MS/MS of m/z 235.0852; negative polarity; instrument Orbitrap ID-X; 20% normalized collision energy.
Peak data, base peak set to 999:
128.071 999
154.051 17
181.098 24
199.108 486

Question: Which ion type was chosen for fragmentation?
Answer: [M+Cl]-
Question: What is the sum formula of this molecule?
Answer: C9H16N2O3
Question: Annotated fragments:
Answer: 199.108 C9H15N2O3-, 128.071 C6H10NO2-
Question: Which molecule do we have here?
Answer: 1-[(ethylcarbamoyl)amino]cyclopentane-1-carboxylic acid
Question: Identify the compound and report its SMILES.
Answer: CCNC(=O)NC1(C(=O)O)CCCC1
